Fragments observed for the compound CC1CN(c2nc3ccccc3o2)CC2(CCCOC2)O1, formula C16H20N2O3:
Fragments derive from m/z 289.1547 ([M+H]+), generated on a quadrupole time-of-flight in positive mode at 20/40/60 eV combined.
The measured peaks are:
dominant (>30%): 175.0875 [C10H11N2O+], 289.1561 [C16H21N2O3+]. intermediate (5-30%): 97.0658 [C6H9O+], 134.0497 [C7H6N2O+], 135.0564 [C7H7N2O+], 147.0565 [C8H7N2O+], 205.0980 [C11H13N2O2+]. minor (<5%): 133.0512.
CCS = 164.5
